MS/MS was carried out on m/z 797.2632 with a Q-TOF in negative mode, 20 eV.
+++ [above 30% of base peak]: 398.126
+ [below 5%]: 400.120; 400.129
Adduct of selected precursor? [2M-H]-. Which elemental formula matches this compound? C21H22ClN3O3.
